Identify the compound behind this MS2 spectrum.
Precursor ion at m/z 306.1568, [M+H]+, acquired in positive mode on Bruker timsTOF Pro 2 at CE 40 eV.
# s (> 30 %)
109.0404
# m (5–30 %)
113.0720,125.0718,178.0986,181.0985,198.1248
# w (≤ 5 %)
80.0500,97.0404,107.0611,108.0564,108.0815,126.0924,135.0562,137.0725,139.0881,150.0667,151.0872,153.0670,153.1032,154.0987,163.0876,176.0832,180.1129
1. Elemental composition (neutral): C14H19N5O3
2. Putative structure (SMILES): CCn1cc(OC2COCC2NC(=O)c2n[nH]cc2C)cn1
